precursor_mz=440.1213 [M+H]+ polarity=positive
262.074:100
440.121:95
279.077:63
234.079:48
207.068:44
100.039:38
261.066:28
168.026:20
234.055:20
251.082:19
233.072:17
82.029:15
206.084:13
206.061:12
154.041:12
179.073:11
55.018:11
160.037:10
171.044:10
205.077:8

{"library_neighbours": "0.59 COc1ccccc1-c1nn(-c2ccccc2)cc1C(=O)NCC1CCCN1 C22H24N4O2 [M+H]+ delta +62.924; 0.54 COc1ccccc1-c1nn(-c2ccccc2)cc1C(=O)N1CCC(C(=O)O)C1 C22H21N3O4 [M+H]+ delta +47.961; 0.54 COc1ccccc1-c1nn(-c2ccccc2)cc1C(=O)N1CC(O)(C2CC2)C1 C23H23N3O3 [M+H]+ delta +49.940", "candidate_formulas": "C23H16F3N3O3 (-0.8 ppm), C14H18F4N7O3P (-1.1 ppm), C17H27Cl2F4NOS (+3.1 ppm), C20H23ClF5NS (-4.5 ppm), C15H29ClF2NO5PS (-4.6 ppm); 125 CHNOPSFCl formulas within 5 ppm", "formula": "C23H16F3N3O3", "fragments": "279.077 C16H11N2O3+, 234.055 C15H8NO2+, 206.084 C14H10N2+, 206.061 C14H8NO+, 205.077 C14H9N2+, 171.044 C11H7O2+, 168.026 C8H4F2NO+, 160.037 C7H5F3N+", "smiles": "C(O)c1cc(Oc2ccc3c(C(=O)Nc4cccc(C(F)(F)F)c4)cccc3c2)ncn1", "instrument": "Orbitrap ID-X", "collision_energy": "merged NCE 20/45/60"}
